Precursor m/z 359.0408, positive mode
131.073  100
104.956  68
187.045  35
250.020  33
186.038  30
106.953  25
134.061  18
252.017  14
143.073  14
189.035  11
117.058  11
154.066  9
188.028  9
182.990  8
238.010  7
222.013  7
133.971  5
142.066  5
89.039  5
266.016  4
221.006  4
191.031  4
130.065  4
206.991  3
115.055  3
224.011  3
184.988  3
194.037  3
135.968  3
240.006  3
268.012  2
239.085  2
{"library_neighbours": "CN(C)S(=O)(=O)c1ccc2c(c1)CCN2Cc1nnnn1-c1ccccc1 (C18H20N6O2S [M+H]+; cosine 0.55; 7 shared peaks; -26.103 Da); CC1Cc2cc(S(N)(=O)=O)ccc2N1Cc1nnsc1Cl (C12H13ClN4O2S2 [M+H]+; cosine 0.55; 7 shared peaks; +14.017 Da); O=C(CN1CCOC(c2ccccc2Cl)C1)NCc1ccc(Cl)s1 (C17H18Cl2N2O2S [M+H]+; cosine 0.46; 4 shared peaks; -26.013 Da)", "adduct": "[M+H]+", "neutral_mass": "358.0325", "formula": "C13H15ClN4O2S2", "fragments": "250.020 C11H9ClN3S+, 188.028 C9H6N3S+, 131.073 C9H9N+, 117.058 C8H7N+, 89.039 C7H5+", "smiles": "CN(C)S(=O)(=O)c1ccc2c(c1)CCN2Cc1nnsc1Cl", "name": "1-[(5-chloro-1,2,3-thiadiazol-4-yl)methyl]-N,N-dimethyl-2,3-dihydro-1H-indole-5-sulfonamide", "instrument": "Bruker timsTOF Pro 2", "collision_energy": "40 eV", "ccs": "179.6"}
